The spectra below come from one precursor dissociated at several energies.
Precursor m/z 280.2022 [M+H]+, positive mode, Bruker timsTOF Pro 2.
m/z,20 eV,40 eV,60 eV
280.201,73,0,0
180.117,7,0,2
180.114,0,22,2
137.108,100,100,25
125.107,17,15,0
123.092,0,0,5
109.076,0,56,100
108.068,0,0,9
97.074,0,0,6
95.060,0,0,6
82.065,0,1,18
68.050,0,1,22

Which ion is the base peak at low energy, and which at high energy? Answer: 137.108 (C8H13N2+) and 109.076 (C6H9N2+), respectively.
Question: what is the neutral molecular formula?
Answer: C15H25N3O2
Question: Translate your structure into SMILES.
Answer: CCn1nc(C)c(CNC(=O)C(C)(O)C2CCC2)c1C
